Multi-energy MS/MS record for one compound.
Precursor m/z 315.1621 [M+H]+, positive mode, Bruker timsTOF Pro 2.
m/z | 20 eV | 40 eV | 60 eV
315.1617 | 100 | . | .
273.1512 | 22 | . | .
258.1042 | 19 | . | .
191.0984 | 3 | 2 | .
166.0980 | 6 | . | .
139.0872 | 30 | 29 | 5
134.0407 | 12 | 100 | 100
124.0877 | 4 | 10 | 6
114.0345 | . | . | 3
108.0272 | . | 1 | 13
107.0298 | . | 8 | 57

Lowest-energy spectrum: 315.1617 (C17H20FN4O+) on top. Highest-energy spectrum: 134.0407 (C8H5FN+) on top.
FRAGMENTS	273.1512 C15H18FN4+, 258.1042 C14H13FN3O+, 139.0872 C7H11N2O+, 134.0407 C8H5FN+, 107.0298 C7H4F+
FORMULA	C17H19FN4O
SMILES	C1(c2nnc(C)o2)CCCN(Cc2ccc(F)c(C#N)c2)C1C
